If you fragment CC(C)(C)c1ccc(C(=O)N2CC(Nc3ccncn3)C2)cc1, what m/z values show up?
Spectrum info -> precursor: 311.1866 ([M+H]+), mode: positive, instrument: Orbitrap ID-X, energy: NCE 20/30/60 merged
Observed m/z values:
134.0712 100 C7H8N3+
311.1868 98 C18H23N4O+
161.0961 55 C11H13O+
107.0601 17 C6H7N2+
96.0555 12 C4H6N3+
108.0554 10 C5H6N3+
80.0491 8
178.1228 7 C11H16NO+
146.0725 6 C10H10O+
152.0818 6
56.0493 5 C3H6N+
122.0712 5 C6H8N3+
